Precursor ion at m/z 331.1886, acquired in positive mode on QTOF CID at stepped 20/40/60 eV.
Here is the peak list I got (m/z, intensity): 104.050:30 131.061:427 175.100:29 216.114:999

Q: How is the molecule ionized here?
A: [M+H]+
Q: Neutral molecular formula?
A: C16H22N6O2
Q: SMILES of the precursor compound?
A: CN(CCN1CCOCC1)C(=O)Cc1ccc(-n2cnnn2)cc1
Q: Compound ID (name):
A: N-methyl-N-[2-(morpholin-4-yl)ethyl]-2-[4-(1H-1,2,3,4-tetrazol-1-yl)phenyl]acetamide
